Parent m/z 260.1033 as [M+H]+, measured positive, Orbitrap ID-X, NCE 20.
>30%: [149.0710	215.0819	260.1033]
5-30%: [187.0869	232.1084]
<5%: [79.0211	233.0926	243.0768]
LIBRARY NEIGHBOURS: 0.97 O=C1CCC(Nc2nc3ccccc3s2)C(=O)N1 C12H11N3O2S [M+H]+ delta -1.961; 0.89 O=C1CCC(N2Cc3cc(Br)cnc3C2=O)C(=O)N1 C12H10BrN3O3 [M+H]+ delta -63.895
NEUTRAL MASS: 259.0957
CANDIDATE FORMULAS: C13H13N3O3 (+1.3 ppm), C7H19Cl2N5O (-2.5 ppm), C8H14ClN7O (+4.6 ppm); 10 CHNOPSFCl formulas within 5 ppm
FORMULA: C13H13N3O3
RDBE: 9
SMILES: N(c1nc2cc(C)ccc2o1)C1CCC(=O)NC1=O
